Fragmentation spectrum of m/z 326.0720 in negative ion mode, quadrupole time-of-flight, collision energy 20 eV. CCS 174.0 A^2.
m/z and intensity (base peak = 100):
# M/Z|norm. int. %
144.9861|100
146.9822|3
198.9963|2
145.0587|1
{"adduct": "[M-H]-", "neutral_mass": "327.0786", "formula": "C14H15ClFN3O3", "rdbe": "8", "smiles": "Cc1noc(C(C)NC(=O)C(C)Oc2ccc(F)cc2Cl)n1"}
